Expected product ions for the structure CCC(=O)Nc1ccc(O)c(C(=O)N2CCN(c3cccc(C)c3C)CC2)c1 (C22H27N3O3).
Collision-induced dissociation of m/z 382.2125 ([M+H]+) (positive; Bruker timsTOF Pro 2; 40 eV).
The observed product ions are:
**+++, 30-100%** 192.066 [C10H10NO3+]	191.155 [C12H19N2+]
**++, 5-30%** 148.113 [C10H14N+]	108.045 [C6H6NO+]	164.072 [C9H10NO2+]	133.089 [C9H11N+]
**+, 0-5%** 189.139 [C12H17N2+]	146.097 [C10H12N+]	80.050 [C5H6N+]
